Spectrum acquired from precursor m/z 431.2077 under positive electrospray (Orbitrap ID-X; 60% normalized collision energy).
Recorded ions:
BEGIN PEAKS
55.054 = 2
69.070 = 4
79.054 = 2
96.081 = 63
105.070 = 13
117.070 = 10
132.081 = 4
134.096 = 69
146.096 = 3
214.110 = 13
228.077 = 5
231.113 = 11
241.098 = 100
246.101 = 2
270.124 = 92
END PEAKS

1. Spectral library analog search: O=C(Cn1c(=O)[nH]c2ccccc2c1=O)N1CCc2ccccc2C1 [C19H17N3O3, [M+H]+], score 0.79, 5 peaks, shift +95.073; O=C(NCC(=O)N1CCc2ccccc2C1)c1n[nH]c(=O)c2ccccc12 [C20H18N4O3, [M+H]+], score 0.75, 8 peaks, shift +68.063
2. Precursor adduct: [M+H]+
3. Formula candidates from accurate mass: C25H26N4O3 (-0.2 ppm), C17H36ClN2O6P (+1.1 ppm), C20H29F3N4OS (-2.3 ppm), C18H37ClFN2O2PS (+4.3 ppm), C15H27FN10O2S (-4.4 ppm); 70 CHNOPSFCl formulas within 5 ppm
4. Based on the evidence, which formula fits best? C25H26N4O3
5. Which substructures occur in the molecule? amide; benzene ring; pyrimidine
6. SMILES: O=C(NCC(=O)N1CCc2ccccc2C1)c1ccc2c(=O)n3c(nc2c1)CCCCC3
